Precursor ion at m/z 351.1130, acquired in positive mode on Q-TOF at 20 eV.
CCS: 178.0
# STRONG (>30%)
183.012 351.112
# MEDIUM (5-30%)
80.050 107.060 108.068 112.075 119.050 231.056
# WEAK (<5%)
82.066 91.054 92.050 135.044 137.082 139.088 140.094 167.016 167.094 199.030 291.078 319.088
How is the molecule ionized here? [M+H]+
MONOISOTOPIC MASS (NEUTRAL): 350.1049
Composition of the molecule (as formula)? C15H18N4O4S
Interpreted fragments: 183.012 C8H7O3S+, 107.060 C6H7N2+, 80.050 C5H6N+
Enter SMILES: COC1CN(S(=O)(=O)c2cccc3c2OCC3)CC1c1c[nH]nn1
